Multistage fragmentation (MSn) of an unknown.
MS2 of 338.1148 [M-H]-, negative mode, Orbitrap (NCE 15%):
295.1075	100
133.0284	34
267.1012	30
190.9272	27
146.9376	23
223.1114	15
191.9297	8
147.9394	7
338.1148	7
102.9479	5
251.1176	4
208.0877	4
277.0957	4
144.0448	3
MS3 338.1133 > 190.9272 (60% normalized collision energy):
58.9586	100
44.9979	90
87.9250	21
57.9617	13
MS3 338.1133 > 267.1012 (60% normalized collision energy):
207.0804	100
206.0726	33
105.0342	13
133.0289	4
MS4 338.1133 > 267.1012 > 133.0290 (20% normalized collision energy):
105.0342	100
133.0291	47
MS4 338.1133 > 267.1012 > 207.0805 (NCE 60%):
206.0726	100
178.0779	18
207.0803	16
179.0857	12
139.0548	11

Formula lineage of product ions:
C18H16N3O4- -(C3H3O2)-> C15H13N3O2- -(C7H8N3)-> C8H5O2-
Which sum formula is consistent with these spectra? C18H17N3O4
Structure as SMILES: COc1ccc(C(CC2OC(=O)c3ccccc32)=NNC(N)=O)cc1
